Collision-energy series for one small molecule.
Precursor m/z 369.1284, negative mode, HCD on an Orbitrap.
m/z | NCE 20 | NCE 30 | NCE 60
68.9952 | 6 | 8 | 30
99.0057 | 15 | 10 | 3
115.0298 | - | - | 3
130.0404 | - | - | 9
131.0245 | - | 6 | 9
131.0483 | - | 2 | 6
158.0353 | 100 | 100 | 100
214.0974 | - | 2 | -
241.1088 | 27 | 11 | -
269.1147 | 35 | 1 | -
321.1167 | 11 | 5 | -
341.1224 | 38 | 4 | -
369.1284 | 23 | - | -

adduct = [M-H]-
fragments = 269.1147 C13H13N6O-; 68.9952 CF3-
formula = C15H17F3N6O2
smiles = O=C(Nc1ccc(-n2cnnn2)cc1)N1CCCC(OCC(F)(F)F)C1
